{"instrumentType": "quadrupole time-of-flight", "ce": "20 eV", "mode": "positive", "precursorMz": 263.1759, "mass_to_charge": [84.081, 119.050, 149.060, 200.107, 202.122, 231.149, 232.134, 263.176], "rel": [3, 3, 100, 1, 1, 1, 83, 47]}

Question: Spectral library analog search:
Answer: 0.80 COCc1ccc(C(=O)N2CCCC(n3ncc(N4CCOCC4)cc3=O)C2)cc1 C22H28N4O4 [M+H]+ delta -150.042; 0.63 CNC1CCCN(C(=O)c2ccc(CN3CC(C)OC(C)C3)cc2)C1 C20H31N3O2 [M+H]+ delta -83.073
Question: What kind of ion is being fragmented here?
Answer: [M+H]+
Question: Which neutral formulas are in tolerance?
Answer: C15H22N2O2 (+1.9 ppm), C12H23FN2O3 (-2.5 ppm), C13H27O3P (-4.4 ppm), C10H23ClN6 (+5.2 ppm); 7 CHNOPSFCl formulas within 10 ppm
Question: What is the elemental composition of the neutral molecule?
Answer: C15H22N2O2
Question: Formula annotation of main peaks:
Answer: 232.134 C14H18NO2+; 149.060 C9H9O2+
Question: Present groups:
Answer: amide; methoxy; secondary amine; benzene ring; piperidine
Question: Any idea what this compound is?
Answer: 1-[3-(methoxymethyl)benzoyl]-N-methylpiperidin-3-amine
Question: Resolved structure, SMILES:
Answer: CNC1CCCN(C(=O)c2cccc(COC)c2)C1
